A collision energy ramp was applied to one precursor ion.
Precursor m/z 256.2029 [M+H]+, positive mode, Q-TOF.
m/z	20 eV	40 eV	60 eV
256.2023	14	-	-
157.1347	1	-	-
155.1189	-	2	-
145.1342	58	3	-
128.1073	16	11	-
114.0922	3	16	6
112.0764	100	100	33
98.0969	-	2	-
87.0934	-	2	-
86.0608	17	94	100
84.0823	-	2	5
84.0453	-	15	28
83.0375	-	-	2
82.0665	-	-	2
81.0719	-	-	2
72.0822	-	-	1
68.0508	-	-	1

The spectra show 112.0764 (C6H10NO+) as the strongest signal at low energy, with 86.0608 (C4H8NO+) taking its place at high energy.
{"fragments": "145.1342 C7H17N2O+; 128.1073 C7H14NO+; 114.0922 C6H12NO+; 112.0764 C6H10NO+; 86.0608 C4H8NO+; 84.0453 C4H6NO+", "formula": "C13H25N3O2", "smiles": "CCN1CC(NC(C)CC2COCCN2)CC1=O"}
